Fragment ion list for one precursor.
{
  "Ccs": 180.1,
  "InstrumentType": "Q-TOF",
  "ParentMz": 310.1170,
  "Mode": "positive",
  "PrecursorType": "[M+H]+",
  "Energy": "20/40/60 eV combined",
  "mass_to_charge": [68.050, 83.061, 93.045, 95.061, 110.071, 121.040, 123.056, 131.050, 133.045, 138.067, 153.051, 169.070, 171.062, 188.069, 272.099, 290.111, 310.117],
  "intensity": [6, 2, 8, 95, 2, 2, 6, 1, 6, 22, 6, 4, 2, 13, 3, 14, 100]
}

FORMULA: C15H14F3N3O
SMILES: Cc1cnc(C(=O)NC(C)c2cccc(C(F)(F)F)c2)cn1
